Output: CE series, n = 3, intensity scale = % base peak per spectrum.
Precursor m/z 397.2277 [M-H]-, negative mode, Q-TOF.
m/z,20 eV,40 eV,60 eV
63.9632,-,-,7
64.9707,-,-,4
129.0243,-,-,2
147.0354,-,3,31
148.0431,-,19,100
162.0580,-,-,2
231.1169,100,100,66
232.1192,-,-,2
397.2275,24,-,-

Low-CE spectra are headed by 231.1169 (C10H19N2O2S-); high-CE spectra are headed by 148.0431 (C5H10NO2S-).
FRAGMENTS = 231.1169 C10H19N2O2S-; 148.0431 C5H10NO2S-
FORMULA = C19H34N4O3S
SMILES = CN1C2CCC1CC(NC(=O)N1CCCC(S(=O)(=O)NC3CCCC3)C1)C2
